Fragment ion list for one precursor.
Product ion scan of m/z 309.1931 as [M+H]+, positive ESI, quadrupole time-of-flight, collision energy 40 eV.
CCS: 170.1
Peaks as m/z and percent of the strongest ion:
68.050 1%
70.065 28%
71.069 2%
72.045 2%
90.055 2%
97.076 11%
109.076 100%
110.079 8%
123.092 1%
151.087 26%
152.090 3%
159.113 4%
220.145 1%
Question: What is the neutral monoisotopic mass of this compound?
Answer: 308.1848
Question: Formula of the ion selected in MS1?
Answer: C15H25N4O3+
Question: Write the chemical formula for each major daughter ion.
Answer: 159.113 C7H15N2O2+; 151.087 C8H11N2O+; 109.076 C6H9N2+; 97.076 C5H9N2+; 70.065 C4H8N+
Question: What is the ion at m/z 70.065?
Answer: C4H8N+
Question: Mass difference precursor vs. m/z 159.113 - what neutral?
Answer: C8H10N2O
Question: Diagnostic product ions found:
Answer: 70.065 = pyrrolinium (proline/pyrrolidine immonium)
Question: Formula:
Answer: C15H24N4O3
Question: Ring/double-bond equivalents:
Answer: 6
Question: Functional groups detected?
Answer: amide, carbamate, pyrrolidine, pyrazole
Question: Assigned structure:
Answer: C(Cc1cnn(C)c1C)C(=O)N1CCC(OC(=O)N(C)C)C1
